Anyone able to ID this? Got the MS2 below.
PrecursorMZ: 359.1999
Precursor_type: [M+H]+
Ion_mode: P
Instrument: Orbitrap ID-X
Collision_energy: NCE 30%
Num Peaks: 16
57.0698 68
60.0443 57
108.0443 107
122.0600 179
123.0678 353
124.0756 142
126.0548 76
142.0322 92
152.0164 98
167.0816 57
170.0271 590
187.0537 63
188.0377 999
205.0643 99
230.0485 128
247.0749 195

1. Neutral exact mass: 358.1926
2. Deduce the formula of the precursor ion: C17H31N2O4S+
3. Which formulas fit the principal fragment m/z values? 247.0749 C9H15N2O4S+, 230.0485 C9H12NO4S+, 188.0377 C7H10NO3S+, 170.0271 C7H8NO2S+, 124.0756 C7H10NO+, 123.0678 C7H9NO+, 122.0600 C7H8NO+, 108.0443 C6H6NO+
4. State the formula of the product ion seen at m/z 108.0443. C6H6NO+
5. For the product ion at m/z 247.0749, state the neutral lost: C8H16
6. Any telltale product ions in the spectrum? 57.0698 = butyl cation
7. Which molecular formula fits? C17H30N2O4S
8. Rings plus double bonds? 4
9. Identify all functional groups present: amide
10. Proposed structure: CC(=O)N1CC2(C1)C(C(=O)NC(C)(C)CC(C)(C)C)CCS2(=O)=O
